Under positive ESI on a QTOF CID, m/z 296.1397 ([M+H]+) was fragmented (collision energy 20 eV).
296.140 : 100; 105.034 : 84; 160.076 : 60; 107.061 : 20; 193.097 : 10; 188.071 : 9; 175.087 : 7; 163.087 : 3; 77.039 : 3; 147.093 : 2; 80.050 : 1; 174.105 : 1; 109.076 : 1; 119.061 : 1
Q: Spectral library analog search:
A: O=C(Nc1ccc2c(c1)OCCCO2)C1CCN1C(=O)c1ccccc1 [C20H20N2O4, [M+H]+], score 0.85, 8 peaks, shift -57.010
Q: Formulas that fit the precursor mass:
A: C17H17N3O2 (+1.2 ppm), C16H22ClNO2 (-5.0 ppm), C11H19F2N3O4 (-6.6 ppm), C15H16F3N3 (+9.5 ppm); 23 CHNOPSFCl formulas within 10 ppm
Q: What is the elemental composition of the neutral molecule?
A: C17H17N3O2
Q: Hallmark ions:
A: 105.034 = benzoyl; 77.039 = phenyl
Q: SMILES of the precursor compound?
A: O=C(NCc1ccncc1)C1CCN1C(=O)c1ccccc1
